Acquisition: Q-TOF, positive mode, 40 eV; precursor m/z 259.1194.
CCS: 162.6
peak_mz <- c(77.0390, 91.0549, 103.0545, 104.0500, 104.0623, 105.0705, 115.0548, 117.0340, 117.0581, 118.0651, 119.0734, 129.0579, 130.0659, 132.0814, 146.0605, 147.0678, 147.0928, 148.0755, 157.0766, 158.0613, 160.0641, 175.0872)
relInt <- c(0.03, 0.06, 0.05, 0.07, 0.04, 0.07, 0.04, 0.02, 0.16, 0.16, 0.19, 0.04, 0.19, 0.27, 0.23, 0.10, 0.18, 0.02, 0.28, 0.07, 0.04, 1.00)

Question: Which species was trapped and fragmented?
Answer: [M+H]+
Question: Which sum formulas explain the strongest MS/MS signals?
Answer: 175.0872 C10H11N2O+; 157.0766 C10H9N2+; 146.0605 C9H8NO+; 132.0814 C9H10N+; 130.0659 C9H8N+
Question: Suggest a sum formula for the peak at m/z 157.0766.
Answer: C10H9N2+
Question: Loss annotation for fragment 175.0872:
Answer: C3H4N2O
Question: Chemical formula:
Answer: C13H14N4O2
Question: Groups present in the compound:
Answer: lactam, aniline nitrogen, benzene ring
Question: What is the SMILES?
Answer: n1oc(CNc2ccc3c(c2)CCNC3=O)nc1C
Question: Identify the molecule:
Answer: 6-{[(3-methyl-1,2,4-oxadiazol-5-yl)methyl]amino}-1,2,3,4-tetrahydroisoquinolin-1-one
